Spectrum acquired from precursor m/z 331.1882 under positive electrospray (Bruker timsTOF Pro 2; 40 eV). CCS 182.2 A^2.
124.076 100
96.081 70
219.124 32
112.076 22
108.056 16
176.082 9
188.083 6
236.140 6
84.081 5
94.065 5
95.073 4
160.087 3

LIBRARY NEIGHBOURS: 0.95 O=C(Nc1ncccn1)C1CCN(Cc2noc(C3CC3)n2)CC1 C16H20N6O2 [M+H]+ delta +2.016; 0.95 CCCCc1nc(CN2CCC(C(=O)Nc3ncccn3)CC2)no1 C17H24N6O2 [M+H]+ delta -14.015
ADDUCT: [M+H]+
FORMULA: C16H22N6O2
FRAGMENTS: 219.124 C11H15N4O+, 124.076 C7H10NO+, 112.076 C6H10NO+, 108.056 C5H6N3+, 96.081 C6H10N+
SMILES: CCCc1nc(CN2CCC(C(=O)Nc3ncccn3)CC2)no1
